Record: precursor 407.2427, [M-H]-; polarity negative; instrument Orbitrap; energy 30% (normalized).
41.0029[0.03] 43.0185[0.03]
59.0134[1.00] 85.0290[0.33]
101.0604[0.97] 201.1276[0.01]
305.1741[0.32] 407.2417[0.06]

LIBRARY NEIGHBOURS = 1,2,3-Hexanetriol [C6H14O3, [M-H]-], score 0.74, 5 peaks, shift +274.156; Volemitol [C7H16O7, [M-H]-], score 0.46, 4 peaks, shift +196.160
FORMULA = C23H36O6
FRAGMENTS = 101.0604 C5H9O2-; 85.0290 C4H5O2-; 59.0134 C2H3O2-
DIAGNOSTIC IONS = 59.0134 = acetate or sugar cross-ring ion
CLASS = Hydroxy acids and derivatives / Medium-chain hydroxy acids and derivatives
SMILES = CCC(C)C(=O)OC1CCC=C2C=CC(C)C(CCC(O)CC(O)CC(=O)O)C21
NAME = Mevinic acid
